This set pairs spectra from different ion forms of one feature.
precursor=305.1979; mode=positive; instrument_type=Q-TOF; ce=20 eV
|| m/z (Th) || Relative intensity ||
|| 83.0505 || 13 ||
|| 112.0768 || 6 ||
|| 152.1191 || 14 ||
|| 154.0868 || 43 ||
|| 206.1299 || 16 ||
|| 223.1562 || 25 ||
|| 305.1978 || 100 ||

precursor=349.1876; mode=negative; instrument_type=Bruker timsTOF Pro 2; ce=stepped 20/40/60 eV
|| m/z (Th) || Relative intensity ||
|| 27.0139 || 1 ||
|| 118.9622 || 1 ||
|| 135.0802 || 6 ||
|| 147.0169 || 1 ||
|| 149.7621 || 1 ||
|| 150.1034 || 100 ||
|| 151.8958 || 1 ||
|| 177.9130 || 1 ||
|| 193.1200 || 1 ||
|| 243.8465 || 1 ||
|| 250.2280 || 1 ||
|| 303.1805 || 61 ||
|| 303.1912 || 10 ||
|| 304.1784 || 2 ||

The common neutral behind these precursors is 304.1906 from 305.1979 as [M+H]+, 304.1894 from 349.1876 as [M+HCOO]-.
Formula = C16H24N4O2
Fragments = from the [M+H]+ precursor, 223.1562 C11H19N4O+; 206.1299 C11H16N3O+; 154.0868 C8H12NO2+; 152.1191 C8H14N3+; 83.0505 C5H7O+
Name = N-(2-tert-butylpyrimidin-5-yl)-3-[(2-methylcyclopropyl)formamido]propanamide
Smiles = CC1CC1C(=O)NCCC(=O)Nc1cnc(C(C)(C)C)nc1
